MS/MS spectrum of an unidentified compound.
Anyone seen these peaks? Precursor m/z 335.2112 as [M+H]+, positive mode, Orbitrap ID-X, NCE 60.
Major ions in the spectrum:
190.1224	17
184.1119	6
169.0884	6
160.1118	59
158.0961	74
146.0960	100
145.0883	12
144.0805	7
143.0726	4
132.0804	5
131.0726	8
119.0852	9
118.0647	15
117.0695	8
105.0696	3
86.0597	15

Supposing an [M+H]+ ion, M works out to 335.2112 - 1.0073 = 334.2039 Da.
Only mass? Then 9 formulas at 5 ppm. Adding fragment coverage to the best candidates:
C22H26N2O -1.8 ppm, 100%
C15H23FN8 +2.9 ppm, 91%
C9H25F3N8O2 -4.0 ppm, 25%
m/z 86.0597 cannot arise from C15H23FN8, but from C22H26N2O it is readily C4H8NO+.
Formula C22H26N2O matches the most product ion signal (-1.8 ppm, 11 rings plus double bonds).
The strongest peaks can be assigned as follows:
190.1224 C12H16NO+, loss of C10H11N
160.1118 C11H14N+, loss of C11H13NO
158.0961 C11H12N+, loss of C11H15NO
146.0960 C10H12N+, loss of C12H15NO
118.0647 C8H8N+, loss of C14H19NO
The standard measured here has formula C22H26N2O and structure Cc1c(C)n(CC(O)CN2CCc3ccccc3C2)c2ccccc12.
